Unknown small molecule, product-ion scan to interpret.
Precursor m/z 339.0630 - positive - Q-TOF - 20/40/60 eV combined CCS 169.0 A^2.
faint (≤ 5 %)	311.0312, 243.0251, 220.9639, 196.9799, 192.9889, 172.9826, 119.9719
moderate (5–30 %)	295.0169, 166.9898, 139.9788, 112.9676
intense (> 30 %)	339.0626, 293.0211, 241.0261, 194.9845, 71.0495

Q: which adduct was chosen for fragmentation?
[M+H]+
Which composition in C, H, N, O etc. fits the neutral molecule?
C12H13F3N2O4S
Structure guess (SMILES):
CCOC(=O)c1nc(NC(=O)C2CCCO2)sc1C(F)(F)F
